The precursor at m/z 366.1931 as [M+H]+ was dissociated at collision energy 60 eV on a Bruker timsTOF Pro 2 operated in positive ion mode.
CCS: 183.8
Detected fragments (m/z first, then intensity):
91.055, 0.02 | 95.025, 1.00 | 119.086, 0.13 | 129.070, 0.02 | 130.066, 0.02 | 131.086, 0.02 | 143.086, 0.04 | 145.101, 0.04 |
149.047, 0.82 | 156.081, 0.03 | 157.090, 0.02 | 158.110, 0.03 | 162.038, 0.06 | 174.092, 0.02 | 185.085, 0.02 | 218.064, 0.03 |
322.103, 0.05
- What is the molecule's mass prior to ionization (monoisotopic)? 365.1852
- Determine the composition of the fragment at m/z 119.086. C9H11+
- What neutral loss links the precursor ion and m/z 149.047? C14H19NO
- Diagnostic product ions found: 91.055 = benzyl/tropylium
- So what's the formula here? C20H23N5O2
- How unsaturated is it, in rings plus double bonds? 12
- Substructures: amide, benzene ring, piperidine, pyrazole
- Structure, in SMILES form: Cc1cccc(C2CCCCN2C(=O)Cn2ncn3nccc3c2=O)c1C
